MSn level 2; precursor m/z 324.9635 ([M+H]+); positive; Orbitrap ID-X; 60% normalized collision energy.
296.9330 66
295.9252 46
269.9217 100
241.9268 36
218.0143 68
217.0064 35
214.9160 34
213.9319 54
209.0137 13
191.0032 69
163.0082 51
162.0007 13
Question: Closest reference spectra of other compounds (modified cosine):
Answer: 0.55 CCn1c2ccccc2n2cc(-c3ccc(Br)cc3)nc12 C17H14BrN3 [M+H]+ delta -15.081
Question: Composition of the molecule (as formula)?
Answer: C12H9BrN2O2S
Question: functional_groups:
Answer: benzene ring; thiophene; pyrimidine; aryl bromide
Question: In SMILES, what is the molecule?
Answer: c1(=O)[nH]cnc2sc3c(OCC)c(Br)ccc3c12
